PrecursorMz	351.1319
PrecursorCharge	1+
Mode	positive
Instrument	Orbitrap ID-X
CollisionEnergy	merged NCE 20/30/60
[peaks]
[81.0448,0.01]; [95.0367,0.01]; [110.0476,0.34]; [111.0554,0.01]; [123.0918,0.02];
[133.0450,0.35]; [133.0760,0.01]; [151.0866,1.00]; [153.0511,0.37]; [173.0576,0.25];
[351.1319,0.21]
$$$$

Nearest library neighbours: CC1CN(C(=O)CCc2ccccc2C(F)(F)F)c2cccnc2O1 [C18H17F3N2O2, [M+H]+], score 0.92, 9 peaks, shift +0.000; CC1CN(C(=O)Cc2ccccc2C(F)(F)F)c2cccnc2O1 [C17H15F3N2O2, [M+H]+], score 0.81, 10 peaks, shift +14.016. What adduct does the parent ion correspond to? [M+H]+. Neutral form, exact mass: 350.1242. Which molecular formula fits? C18H17F3N2O2. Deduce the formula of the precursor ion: C18H18F3N2O2+. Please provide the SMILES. c12cccnc1OC(C)CN2C(=O)C(C)c1ccccc1C(F)(F)F.
